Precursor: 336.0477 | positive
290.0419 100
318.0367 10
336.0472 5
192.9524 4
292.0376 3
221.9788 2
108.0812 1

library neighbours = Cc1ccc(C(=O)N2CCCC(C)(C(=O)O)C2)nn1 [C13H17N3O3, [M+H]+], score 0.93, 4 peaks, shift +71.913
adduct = [M+H]+
neutral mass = 335.0394
formula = C13H15ClFNO4S
fragments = 318.0367 C13H14ClFNO3S+; 290.0419 C12H14ClFNO2S+; 192.9524 C6H3ClFO2S+
neutral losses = H2O (water) to 318.0367; CH2O2 (formic acid (or H2O + CO)) to 290.0419
smiles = CC1C(C(=O)O)CCCN1S(=O)(=O)c1ccc(Cl)cc1F
name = 1-(4-chloro-2-fluorobenzenesulfonyl)-2-methylpiperidine-3-carboxylic acid
instrument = Bruker timsTOF Pro 2
collision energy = 20 eV
ccs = 164.6
